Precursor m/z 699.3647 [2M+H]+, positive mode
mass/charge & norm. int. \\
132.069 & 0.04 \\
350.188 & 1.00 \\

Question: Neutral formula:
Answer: C21H23N3O2
Question: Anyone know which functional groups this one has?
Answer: amide, benzene ring, pyridine, pyrrolidine
Question: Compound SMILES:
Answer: c1cc(C2CCCN2C(=O)Cc2c[nH]c3ncccc23)ccc1OCC
Question: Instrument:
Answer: Bruker timsTOF Pro 2
Question: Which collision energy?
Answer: 20/60 eV combined
Question: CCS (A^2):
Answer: 257.2
